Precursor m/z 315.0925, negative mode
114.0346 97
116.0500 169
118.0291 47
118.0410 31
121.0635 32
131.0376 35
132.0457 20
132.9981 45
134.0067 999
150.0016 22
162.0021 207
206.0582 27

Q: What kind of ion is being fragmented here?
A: [M-H]-
Q: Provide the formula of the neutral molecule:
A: C15H16N4O2S
Q: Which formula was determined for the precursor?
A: C15H15N4O2S-
Q: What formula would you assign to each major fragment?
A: 162.0021 C8H4NOS-, 134.0067 C7H4NS-, 132.9981 C7H3NS-, 118.0410 C6H4N3-, 116.0500 C8H6N-, 114.0346 C8H4N-
Q: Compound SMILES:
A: Cc1ccc(C#N)cc1S(=O)(=O)Nc1cccnc1N(C)C
Q: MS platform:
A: Bruker timsTOF Pro 2
Q: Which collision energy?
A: 60 eV
Q: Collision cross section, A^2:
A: 179.0
